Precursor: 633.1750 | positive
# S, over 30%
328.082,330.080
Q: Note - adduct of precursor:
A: [2M+Na]+
Q: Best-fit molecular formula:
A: C15H16ClN3O2
Q: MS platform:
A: Bruker timsTOF Pro 2
Q: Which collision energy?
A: stepped 20/40/60 eV
Q: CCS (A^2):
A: 234.9
